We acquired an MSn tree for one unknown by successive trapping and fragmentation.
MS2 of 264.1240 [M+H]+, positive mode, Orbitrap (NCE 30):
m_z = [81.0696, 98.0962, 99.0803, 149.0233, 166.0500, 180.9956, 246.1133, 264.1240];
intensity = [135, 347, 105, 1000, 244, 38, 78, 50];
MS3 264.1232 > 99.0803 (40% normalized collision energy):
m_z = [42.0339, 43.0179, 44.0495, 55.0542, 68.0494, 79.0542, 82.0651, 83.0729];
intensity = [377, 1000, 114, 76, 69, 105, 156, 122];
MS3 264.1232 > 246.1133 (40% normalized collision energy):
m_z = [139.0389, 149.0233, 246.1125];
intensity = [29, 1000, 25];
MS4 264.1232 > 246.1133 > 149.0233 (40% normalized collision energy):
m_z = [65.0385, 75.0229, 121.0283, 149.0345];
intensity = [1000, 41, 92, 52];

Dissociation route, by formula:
C14H18NO4+ -(C8H7NO3)-> C6H11O+
C14H18NO4+ -(H2O)-> C14H16NO3+ -(C6H11N)-> C8H5O3+
1. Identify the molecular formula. C14H17NO4
2. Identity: 4-[(2,2-dimethyloxolan-3-yl)carbamoyl]benzoic acid
3. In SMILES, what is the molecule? CC1(C)OCCC1NC(=O)c1ccc(C(=O)O)cc1
